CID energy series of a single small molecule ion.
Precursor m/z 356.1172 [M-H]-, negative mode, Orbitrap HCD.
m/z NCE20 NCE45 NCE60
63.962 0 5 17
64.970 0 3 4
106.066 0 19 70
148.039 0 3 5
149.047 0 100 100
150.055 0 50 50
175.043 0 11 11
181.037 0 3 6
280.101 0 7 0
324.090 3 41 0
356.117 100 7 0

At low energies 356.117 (C16H22NO6S-) dominates the spectrum; 149.047 (C8H7NO2-) does so at high energies.
formula	C16H23NO6S
smiles	COC(CS(=O)(=O)Nc1ccc(C(=O)O)cc1C)C1CCOCC1
